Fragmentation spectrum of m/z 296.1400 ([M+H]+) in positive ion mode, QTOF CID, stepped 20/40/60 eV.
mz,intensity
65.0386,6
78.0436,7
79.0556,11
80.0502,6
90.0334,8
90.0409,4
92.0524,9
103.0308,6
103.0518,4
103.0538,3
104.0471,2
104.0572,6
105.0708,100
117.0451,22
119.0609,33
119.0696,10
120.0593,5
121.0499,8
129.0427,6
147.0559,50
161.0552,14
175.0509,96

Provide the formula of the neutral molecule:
C17H17N3O2
Identify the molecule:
2-(3-cyano-4-methyl-2-oxo-1,2-dihydropyridin-1-yl)-N-[(3-methylphenyl)methyl]acetamide
Write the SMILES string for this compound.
n1(CC(=O)NCc2cccc(C)c2)ccc(C)c(C#N)c1=O
